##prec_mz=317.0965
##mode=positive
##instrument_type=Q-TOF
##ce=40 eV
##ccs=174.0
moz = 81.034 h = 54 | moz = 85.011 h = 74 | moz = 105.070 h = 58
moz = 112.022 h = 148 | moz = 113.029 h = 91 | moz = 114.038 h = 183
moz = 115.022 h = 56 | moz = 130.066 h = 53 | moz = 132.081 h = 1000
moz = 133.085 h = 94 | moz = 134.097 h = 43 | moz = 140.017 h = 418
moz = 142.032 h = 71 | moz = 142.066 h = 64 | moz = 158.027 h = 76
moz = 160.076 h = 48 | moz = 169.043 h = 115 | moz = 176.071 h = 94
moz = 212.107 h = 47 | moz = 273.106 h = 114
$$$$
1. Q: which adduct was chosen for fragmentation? [M+H]+
2. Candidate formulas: C16H16N2O3S (+3.4 ppm), C14H18F2N2S2 (+4.0 ppm), C17H9FN6 (+6.2 ppm), C12H20Cl2F2N2O (-9.0 ppm); 65 CHNOPSFCl formulas within 10 ppm
3. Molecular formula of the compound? C16H16N2O3S
4. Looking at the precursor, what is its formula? C16H17N2O3S+
5. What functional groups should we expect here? carboxylic acid; amide; benzene ring; thiazole
6. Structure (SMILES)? s1cnc(CC)c1C(=O)N1CCc2ccccc2C1C(=O)O
7. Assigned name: 2-(4-ethyl-1,3-thiazole-5-carbonyl)-1,2,3,4-tetrahydroisoquinoline-1-carboxylic acid
